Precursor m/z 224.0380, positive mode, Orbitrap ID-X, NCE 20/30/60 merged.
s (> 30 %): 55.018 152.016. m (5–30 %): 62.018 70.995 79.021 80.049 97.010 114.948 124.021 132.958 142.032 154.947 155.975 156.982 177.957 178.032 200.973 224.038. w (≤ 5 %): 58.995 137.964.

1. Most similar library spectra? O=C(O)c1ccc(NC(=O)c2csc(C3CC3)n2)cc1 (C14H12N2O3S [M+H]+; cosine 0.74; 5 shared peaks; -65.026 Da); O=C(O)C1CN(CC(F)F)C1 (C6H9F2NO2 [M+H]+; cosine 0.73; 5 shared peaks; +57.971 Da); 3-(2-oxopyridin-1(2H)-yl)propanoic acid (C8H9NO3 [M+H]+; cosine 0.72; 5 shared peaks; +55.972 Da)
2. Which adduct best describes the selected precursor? [M+H]+
3. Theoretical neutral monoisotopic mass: 223.0303
4. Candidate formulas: C8H3F2N5O (+0.7 ppm), C10H9NO3S (+1.8 ppm), C10H7ClFN3 (-2.4 ppm), C8H11F2NS2 (+2.8 ppm), C5H4F3N5O2 (-4.4 ppm); 6 CHNOPSFCl formulas within 5 ppm
5. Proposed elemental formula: C10H9NO3S
6. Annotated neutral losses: CH2O2 (formic acid (or H2O + CO)) to 178.032
7. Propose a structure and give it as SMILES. O=C1CCSc2ccc(C(=O)O)cc2N1
